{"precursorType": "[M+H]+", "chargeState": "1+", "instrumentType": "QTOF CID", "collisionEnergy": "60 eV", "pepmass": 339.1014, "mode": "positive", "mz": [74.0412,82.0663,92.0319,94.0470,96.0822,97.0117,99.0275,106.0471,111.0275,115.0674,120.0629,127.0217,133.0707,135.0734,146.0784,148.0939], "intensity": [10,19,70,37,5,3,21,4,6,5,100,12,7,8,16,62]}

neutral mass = 338.0934
precursor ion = C13H21F2N2O2S2+
formula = C13H20F2N2O2S2
rdbe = 4
groups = tertiary amine; sulfonamide; piperidine; thiophene
smiles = C(C(F)F)N1CCC(NS(=O)(=O)c2cc(C)c(C)s2)CC1
